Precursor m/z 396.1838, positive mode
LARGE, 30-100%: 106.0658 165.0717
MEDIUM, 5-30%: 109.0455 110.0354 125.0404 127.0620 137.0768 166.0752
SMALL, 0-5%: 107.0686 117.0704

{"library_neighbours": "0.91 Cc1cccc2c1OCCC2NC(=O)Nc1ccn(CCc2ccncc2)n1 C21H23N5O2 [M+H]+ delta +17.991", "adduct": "[M+H]+", "neutral_mass": "395.1758", "formula": "C21H22FN5O2", "fragments": "165.0717 C10H10FO+, 137.0768 C9H10F+, 127.0620 C4H7N4O+, 125.0404 C7H6FO+, 110.0354 C4H4N3O+, 109.0455 C7H6F+", "name": "1-(8-fluoro-2,3,4,5-tetrahydro-1-benzoxepin-5-yl)-3-{1-[2-(pyridin-4-yl)ethyl]-1H-pyrazol-3-yl}urea", "smiles": "O=C(Nc1ccn(CCc2ccncc2)n1)NC1CCCOc2cc(F)ccc21", "instrument": "Bruker timsTOF Pro 2", "collision_energy": "40 eV", "ccs": "183.9"}
